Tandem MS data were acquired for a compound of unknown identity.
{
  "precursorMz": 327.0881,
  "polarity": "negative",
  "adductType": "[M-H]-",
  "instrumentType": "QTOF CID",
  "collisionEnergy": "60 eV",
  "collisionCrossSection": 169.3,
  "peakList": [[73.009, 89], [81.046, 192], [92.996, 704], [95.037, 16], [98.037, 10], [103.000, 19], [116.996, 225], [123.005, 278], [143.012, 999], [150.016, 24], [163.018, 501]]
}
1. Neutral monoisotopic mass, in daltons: 328.0947
2. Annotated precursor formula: C14H11F4N4O-
3. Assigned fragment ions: 163.018 C7H3F4-, 123.005 C7HF2-, 73.009 C6H-
4. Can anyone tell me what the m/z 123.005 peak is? C7HF2-
5. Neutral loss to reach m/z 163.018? C7H8N4O
6. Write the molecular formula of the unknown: C14H12F4N4O
7. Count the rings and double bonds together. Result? 9
8. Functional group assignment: amide, benzene ring, trifluoromethyl, aryl fluoride
9. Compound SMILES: O=C(NCc1nncn1C1CC1)c1ccc(F)c(C(F)(F)F)c1
